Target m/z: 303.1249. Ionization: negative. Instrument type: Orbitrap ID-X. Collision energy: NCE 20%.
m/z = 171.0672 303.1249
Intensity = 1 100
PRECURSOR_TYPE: [M-H]-. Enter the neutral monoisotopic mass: 304.1324. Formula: C18H16N4O. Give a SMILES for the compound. O=C(CCc1ccccc1)Nc1cnc(-c2cccnc2)nc1. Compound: 3-PHENYL-N-[2-(PYRIDIN-3-YL)PYRIMIDIN-5-YL]PROPANAMIDE.
